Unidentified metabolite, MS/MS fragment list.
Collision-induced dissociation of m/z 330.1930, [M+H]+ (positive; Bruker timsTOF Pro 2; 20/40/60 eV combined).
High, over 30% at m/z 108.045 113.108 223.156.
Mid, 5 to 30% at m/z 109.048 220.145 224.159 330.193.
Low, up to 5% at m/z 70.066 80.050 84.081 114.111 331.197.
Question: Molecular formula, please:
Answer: C17H23N5O2
Question: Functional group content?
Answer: amide; tertiary amine
Question: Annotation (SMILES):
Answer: Cc1[nH]ccc1C(=O)N1CCCN(Cc2noc(C3CC3)n2)CC1
